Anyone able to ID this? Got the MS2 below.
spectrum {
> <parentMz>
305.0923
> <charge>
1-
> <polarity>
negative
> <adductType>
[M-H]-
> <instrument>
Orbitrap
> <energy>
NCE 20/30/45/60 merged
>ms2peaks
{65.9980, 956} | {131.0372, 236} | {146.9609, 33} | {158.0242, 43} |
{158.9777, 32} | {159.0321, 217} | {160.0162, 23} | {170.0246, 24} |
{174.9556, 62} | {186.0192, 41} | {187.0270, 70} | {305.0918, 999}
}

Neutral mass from [M-H]-: 305.0923 + 1.0073 = 306.0996 Da.
Formula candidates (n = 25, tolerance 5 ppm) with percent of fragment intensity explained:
C8H12F2N8O3 -1.5 ppm, 93%
C18H14N2O3 -2.8 ppm, 93%
C9H16FN6O3P -3.2 ppm, 90%
Candidate C18H14N2O3 preferred (-2.8 ppm, RDBE 13); candidates such as C8H12F2N8O3 achieve the same coverage only with more heteroatom kinds.
Which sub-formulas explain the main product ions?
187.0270 C10H5NO3-, loss of C8H8N
186.0192 C10H4NO3-, loss of C8H9N
159.0321 C9H5NO2-, loss of C9H8NO
158.0242 C9H4NO2-, loss of C9H9NO
131.0372 C8H5NO-, loss of C10H8NO2
What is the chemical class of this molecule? Hydroxycinnamic acids and derivatives
Identified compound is Tyrphostin AG 528; C18H14N2O3; N#CC(=Cc1ccc(O)c(O)c1)C(=O)N1CCc2ccccc21
